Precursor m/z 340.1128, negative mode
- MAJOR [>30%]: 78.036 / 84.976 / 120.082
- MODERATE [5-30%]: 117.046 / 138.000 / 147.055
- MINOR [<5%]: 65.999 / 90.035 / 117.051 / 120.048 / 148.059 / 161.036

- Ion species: [M-H]-
- Mass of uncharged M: 341.1198
- Which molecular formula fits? C18H19N3O2S
- The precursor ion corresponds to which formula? C18H18N3O2S-
- What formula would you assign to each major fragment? 120.082 C8H10N-; 84.976 C3HOS-; 78.036 C5H4N-
- Output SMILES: Cc1cccc(NC(=O)C2CSCN2C(=O)c2ccncc2)c1C
- Which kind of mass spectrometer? Bruker timsTOF Pro 2
- Collision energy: 60 eV
- Collision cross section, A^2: 181.4
